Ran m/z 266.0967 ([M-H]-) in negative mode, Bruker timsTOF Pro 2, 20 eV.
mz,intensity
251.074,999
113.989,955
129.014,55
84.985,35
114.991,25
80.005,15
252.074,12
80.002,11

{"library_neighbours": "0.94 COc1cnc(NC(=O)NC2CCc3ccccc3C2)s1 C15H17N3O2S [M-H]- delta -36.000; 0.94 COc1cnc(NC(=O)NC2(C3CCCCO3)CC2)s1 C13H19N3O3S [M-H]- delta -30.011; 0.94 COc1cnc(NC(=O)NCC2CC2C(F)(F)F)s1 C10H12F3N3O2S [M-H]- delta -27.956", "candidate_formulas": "C12H17N3O2S (-0.6 ppm), C10H11F2N7 (-1.6 ppm), C12H14F5N (-2.5 ppm), C14H18ClNO2 (+5.1 ppm), C9H19Cl2N5 (+8.3 ppm); 21 CHNOPSFCl formulas within 10 ppm", "formula": "C12H17N3O2S", "groups": "methoxy, urea, thiazole", "name": "1-[(cyclohex-3-en-1-yl)methyl]-3-(5-methoxy-1,3-thiazol-2-yl)urea", "smiles": "COc1cnc(NC(=O)NCC2CC=CCC2)s1"}
